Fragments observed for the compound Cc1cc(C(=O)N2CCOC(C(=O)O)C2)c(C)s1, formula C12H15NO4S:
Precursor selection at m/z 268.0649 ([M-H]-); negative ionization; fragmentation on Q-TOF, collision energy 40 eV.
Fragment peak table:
- DOMINANT: 111.027
- INTERMEDIATE: 130.050,134.006,180.051,196.039,198.061
- MINOR: 130.072
CCS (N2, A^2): 162.2
